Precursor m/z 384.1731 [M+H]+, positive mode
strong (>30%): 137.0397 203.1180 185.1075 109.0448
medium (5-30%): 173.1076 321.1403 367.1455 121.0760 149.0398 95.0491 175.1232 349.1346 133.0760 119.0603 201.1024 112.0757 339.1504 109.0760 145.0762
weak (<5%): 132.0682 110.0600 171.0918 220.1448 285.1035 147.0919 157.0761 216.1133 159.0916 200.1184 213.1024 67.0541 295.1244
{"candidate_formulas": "C13H24ClF2N7O2 (+2.7 ppm), C21H22FN3O3 (+3.4 ppm), C29H21N (-4.1 ppm); 42 CHNOPSFCl formulas within 5 ppm", "formula": "C21H22FN3O3", "smiles": "NC(=O)C1CCN(c2ccccc2NC(=O)C2Cc3cc(F)ccc3O2)CC1", "instrument": "Orbitrap ID-X", "collision_energy": "45% (normalized)"}
